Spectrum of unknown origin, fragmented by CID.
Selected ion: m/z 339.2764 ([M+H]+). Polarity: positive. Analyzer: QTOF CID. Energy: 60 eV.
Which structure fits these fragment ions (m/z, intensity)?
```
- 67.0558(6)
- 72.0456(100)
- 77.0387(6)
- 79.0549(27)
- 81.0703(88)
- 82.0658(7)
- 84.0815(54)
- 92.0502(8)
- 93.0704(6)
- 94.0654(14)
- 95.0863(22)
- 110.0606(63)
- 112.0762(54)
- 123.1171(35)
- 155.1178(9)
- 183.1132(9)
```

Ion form [M+H]+; neutral M computed as 339.2764 - 1.0073 = 338.2691.
10 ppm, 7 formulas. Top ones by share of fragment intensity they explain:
C11H34N10S +0.8 ppm, 12%
C18H34N4O2 +2.8 ppm, 100%
C11H31FN10O +7.4 ppm, 32%
C13H32F2N8 -7.9 ppm, 12%
C23H34N2 -9.1 ppm, 54%
The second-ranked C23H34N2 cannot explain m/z 72.0456, whereas C18H34N4O2 assigns it as C3H6NO+.
best_formula=C18H34N4O2 ppm_error=+2.8 rdbe=4
Explaining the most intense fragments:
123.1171 C9H15+, loss of C9H20N4O2
112.0762 C6H10NO+, loss of C12H25N3O
110.0606 C6H8NO+, loss of C12H27N3O
84.0815 C5H10N+, loss of C13H25N3O2; tetrahydropyridinium (piperidine type)
81.0703 C6H9+, loss of C12H26N4O2
79.0549 C6H7+, loss of C12H28N4O2
72.0456 C3H6NO+, loss of C15H29N3O
Portions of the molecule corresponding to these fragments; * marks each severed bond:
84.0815 *C1CCN(*)CC1
72.0456 *C(=O)N(C)C
Best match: N1,N1-dimethyl-N4-(2,2,6,6-tetramethylpiperidin-4-yl)piperidine-1,4-dicarboxamide (C18H34N4O2), SMILES CN(C)C(=O)N1CCC(C(=O)NC2CC(C)(C)NC(C)(C)C2)CC1
